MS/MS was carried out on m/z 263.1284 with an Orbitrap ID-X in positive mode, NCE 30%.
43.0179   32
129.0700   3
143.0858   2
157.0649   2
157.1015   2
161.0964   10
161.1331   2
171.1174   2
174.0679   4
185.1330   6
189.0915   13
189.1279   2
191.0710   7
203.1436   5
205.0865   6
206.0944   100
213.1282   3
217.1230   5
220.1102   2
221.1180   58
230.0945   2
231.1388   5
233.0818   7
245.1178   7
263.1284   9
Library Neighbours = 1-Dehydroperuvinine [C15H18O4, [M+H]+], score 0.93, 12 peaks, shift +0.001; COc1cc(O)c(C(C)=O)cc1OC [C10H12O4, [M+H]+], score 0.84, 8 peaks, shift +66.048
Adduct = [M+H]+
Formula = C15H18O4
Precursor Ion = C15H19O4+
Fragments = 221.1180 C13H17O3+; 206.0944 C12H14O3+; 189.0915 C12H13O2+; 161.0964 C11H13O+; 43.0179 C2H3O+
Smiles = COc1cc(C(C)=O)c(OC)c2c1OC(C)(C)C=C2
